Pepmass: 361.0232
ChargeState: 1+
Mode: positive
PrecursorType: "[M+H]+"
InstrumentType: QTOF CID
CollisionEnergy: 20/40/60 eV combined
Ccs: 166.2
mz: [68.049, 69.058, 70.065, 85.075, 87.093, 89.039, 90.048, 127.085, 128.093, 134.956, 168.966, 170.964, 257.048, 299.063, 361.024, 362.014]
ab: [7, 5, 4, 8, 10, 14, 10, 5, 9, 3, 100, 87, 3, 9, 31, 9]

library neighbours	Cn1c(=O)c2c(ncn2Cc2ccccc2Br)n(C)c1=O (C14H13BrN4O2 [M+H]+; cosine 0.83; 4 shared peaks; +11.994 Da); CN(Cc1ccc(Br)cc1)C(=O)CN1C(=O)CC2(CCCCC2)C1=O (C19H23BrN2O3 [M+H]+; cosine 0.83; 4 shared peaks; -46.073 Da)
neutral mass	360.0143
formula	C13H17BrN2O3S
precursor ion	C13H18BrN2O3S+
smiles	C1C(N)CCN1C(=O)CS(=O)(=O)Cc1cccc(Br)c1
